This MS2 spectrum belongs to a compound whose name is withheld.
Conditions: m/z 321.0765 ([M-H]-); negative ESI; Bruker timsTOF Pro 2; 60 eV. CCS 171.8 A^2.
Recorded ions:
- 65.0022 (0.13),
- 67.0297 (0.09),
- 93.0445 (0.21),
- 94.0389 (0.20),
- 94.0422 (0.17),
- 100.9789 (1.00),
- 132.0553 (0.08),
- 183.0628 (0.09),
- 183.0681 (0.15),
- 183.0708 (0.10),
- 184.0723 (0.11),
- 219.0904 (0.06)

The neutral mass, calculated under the [M-H]- assumption, is 321.0765 + 1.0073 = 322.0838 Da.
We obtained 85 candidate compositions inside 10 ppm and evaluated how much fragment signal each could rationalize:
C14H15ClN4O3 +1.6 ppm, 100%
C13H15N4O4P +2.1 ppm, 100%
C12H20ClN2O4P -3.6 ppm, 96%
C14H15ClN4O3 or C13H15N4O4P? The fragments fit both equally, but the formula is C14H15ClN4O3 (+1.6 ppm, RDBE 9).
Fragment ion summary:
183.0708 C9H12ClN2-, loss of C5H2N2O3
183.0681 C10H7N4-, loss of C4H7ClO3
100.9789 C4H2ClO-, loss of C10H12N4O2
93.0445 C5H5N2-, loss of C9H9ClN2O3
65.0022 C4HO-, loss of C10H13ClN4O2
The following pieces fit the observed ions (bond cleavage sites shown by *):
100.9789 *c1ccoc1Cl
65.0022 *c1ccoc1*
Verdict: 2-chloro-N-[(3S,4S)-3-[(pyrimidin-4-yl)amino]oxan-4-yl]furan-3-carboxamide, formula C14H15ClN4O3, SMILES O=C(NC1CCOCC1Nc1ccncn1)c1ccoc1Cl.
Mirror-image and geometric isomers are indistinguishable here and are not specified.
